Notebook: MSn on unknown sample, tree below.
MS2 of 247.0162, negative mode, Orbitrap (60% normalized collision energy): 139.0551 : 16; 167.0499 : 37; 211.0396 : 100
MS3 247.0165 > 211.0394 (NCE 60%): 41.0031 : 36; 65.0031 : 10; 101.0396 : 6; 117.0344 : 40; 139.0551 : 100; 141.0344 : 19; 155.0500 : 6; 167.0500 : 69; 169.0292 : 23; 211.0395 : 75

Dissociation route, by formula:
C13H8ClO3- -(ClH)-> C13H7O3-
What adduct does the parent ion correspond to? [M+Cl]-
Formula: C13H8O3
Compound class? Phenylpropanoids and polyketides > Coumarins and derivatives
Biosynthetic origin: Shikimates and Phenylpropanoids / Coumarins
Identity: urolithin B
Report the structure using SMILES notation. O=c1oc2cc(O)ccc2c2ccccc12
